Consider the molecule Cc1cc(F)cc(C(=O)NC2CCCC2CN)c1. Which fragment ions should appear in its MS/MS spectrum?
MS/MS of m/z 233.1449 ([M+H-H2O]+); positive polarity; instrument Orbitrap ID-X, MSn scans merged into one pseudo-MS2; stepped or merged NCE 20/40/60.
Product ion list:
233.1449 : 100,
136.0555 : 69,
83.0291 : 33,
109.0447 : 32,
81.0695 : 9,
79.0539 : 7,
153.0821 : 5,
57.0135 : 4,
89.0385 : 3,
56.0492 : 3,
59.0291 : 3,
127.0553 : 3
